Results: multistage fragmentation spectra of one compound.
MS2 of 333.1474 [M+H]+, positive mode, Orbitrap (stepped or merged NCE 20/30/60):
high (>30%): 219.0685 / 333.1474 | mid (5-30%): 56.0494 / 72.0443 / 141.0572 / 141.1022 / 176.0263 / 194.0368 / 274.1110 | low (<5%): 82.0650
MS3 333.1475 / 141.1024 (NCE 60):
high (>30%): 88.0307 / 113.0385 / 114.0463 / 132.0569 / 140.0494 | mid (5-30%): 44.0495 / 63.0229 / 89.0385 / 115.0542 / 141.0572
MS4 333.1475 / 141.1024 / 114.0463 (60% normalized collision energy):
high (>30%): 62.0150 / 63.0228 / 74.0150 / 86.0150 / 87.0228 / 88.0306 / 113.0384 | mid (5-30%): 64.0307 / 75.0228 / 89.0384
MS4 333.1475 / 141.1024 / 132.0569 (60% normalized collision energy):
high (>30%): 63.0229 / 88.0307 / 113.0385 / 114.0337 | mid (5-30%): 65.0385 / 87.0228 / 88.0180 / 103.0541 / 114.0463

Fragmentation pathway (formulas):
C17H22ClN4O+, minus C10H9ClN2 gives C7H13N2O+
1. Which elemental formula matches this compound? C17H21ClN4O
2. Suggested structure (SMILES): CNC(=O)CN1CCN(c2ccc3ccc(Cl)c(C)c3n2)CC1
